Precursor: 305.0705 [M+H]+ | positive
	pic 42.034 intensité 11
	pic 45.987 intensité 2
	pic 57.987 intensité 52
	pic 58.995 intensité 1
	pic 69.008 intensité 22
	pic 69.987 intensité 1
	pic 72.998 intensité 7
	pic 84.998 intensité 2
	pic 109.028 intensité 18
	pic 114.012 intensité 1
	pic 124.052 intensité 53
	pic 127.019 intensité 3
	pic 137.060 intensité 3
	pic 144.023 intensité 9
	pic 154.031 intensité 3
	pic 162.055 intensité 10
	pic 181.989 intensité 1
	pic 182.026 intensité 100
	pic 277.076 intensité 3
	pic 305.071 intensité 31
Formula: C13H12N4O3S
Groups: methoxy; benzene ring
Smiles: COc1ccc(OCc2nn3c(=O)c(C)nnc3s2)cc1
Name: 7-[(4-methoxyphenoxy)methyl]-3-methyl-4H-[1,3,4]thiadiazolo[2,3-c][1,2,4]triazin-4-one
Instrument: Orbitrap ID-X
Collision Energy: merged NCE 20/30/60
